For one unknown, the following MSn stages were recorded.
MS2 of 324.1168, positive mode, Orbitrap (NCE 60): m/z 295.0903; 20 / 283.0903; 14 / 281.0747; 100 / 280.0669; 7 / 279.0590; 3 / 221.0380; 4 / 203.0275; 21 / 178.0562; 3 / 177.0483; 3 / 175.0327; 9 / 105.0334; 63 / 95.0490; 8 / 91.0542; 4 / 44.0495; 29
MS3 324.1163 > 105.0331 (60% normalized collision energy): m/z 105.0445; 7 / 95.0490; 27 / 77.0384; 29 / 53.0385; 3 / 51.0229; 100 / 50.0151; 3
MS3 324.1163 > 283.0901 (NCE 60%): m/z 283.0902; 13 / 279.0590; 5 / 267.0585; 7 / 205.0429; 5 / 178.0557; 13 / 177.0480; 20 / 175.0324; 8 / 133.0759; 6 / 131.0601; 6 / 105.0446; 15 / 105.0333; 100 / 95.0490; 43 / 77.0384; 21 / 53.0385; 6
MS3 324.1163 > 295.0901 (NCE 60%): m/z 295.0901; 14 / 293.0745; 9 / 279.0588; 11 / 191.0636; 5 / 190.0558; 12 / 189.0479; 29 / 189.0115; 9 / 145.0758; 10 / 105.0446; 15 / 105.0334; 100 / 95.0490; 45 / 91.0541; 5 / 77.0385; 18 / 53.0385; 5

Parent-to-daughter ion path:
C18H18N3OS+ -(C11H13N3S)-> C7H5O+
C18H18N3OS+ -(C2H3N)-> C16H15N2OS+
C18H18N3OS+ -(CH3N)-> C17H15N2OS+
Question: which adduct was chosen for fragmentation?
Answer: [M+H]+
Question: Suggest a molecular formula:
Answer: C18H17N3OS
Question: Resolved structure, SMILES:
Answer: c1(SCC(=O)c2ccccc2)nc2c(cc1C#N)CN(C)CC2
